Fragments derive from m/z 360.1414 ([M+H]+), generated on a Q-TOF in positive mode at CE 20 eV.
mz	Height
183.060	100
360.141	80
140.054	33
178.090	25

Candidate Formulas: C15H25N3O3S2 (+1.1 ppm), C9H23Cl2N9O2 (-2.9 ppm), C14H24ClF2NO5 (+8.4 ppm), C18H18F5NO (+9.1 ppm); 73 CHNOPSFCl formulas within 10 ppm
Formula: C15H25N3O3S2
Rdbe: 5
Smiles: CCc1cnc(C(C)NC(=O)N2CCC(C)(C)S(=O)(=O)CC2)s1
